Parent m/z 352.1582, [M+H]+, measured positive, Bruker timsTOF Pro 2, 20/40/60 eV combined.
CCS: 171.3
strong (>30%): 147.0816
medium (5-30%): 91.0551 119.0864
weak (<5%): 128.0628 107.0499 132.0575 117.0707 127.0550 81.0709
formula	C18H25NO4S
name	9-[2-(2,3-dihydro-1-benzofuran-5-yl)ethanesulfonyl]-6-oxa-9-azaspiro[3.6]decane
smiles	O=S(=O)(CCc1ccc2c(c1)CCO2)N1CCOCC2(CCC2)C1
